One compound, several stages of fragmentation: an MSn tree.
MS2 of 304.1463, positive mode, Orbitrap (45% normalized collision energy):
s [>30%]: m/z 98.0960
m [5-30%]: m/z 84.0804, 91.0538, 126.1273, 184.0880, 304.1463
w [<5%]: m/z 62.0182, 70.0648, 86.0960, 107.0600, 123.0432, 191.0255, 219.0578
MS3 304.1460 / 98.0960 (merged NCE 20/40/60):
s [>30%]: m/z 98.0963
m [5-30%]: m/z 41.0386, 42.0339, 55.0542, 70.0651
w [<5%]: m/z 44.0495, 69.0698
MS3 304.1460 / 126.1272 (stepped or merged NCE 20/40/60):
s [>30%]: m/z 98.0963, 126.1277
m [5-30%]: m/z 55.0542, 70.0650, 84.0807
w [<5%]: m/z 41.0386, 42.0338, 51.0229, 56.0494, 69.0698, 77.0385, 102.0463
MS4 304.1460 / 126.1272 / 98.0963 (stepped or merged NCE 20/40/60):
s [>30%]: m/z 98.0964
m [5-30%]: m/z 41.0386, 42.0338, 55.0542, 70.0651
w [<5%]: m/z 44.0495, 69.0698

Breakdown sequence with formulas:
C18H23ClNO+, minus C12H11ClO gives C6H12N+
C18H23ClNO+, minus C10H7ClO gives C8H16N+, minus C2H4 gives C6H12N+
- What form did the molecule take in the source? [M+H]+
- Formula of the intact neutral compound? C18H22ClNO
- Assigned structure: c1cc(Cl)c2ccccc2c1OCCCN1CCCCC1
